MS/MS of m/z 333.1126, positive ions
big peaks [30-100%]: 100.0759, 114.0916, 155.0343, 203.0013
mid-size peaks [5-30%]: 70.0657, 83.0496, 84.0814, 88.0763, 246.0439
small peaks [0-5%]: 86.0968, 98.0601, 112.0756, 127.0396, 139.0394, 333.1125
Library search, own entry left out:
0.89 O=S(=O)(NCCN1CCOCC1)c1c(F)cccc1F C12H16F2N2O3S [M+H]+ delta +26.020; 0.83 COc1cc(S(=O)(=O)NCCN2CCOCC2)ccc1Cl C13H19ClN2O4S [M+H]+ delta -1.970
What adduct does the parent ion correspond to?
[M+H]+
What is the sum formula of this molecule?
C13H20N2O6S
Top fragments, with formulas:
203.0013 C7H7O5S+, 114.0916 C6H12NO+, 100.0759 C5H10NO+, 84.0814 C5H10N+, 70.0657 C4H8N+
Index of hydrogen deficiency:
5
Structural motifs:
ester, methoxy, tertiary amine, sulfonamide, morpholine, furan
Which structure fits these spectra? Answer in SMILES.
C(CN1CCOCC1)NS(=O)(=O)c1cc(C(=O)OC)oc1C
Instrument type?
Bruker timsTOF Pro 2
Energy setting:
40 eV
Collision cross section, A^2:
177.7
